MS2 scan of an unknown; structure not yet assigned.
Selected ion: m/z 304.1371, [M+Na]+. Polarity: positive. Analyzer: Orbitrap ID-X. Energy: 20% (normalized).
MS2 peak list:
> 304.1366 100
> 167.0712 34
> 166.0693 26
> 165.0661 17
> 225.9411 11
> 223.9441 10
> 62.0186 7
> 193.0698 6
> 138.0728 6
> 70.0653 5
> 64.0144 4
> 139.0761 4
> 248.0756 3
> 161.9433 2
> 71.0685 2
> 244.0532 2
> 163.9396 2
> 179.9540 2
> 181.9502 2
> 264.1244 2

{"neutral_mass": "281.1488", "precursor_ion": "C12H19N5NaO3+", "fragments": "248.0756 C8H11N5NaO3+; 70.0653 C4H8N+", "neutral_losses": "C4H8 (butene) to 248.0756", "formula": "C12H19N5O3", "rdbe": "6", "groups": "carboxylic acid, amide, piperidine", "smiles": "CC(C)(C)n1nnc(C(=O)N2CCCCC2C(=O)O)n1"}
